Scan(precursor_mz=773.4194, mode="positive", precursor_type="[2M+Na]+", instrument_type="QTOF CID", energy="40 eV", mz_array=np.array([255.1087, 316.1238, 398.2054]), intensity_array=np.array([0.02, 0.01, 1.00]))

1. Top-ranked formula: C20H29N3O4
